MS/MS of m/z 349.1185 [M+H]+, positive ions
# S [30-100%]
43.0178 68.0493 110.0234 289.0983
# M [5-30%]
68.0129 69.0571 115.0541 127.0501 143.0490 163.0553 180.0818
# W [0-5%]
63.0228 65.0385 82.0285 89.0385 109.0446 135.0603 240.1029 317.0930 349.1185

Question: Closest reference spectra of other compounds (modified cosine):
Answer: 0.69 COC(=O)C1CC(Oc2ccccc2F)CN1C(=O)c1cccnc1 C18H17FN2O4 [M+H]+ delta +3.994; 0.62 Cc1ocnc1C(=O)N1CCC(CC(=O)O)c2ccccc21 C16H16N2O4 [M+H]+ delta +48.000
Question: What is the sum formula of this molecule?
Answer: C17H17FN2O5
Question: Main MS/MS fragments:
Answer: 289.0983 C15H14FN2O3+, 180.0818 C10H11FNO+, 110.0234 C5H4NO2+, 68.0493 C4H6N+, 43.0178 C2H3O+
Question: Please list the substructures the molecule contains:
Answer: ester, amide, methoxy, benzene ring, pyrrolidine, aryl fluoride
Question: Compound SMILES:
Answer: COC(=O)C1CC(Oc2ccccc2F)CN1C(=O)c1cc(C)on1
Question: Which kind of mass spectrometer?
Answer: Orbitrap ID-X, MSn scans merged into one pseudo-MS2
Question: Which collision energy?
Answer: merged NCE 20/30/40/60
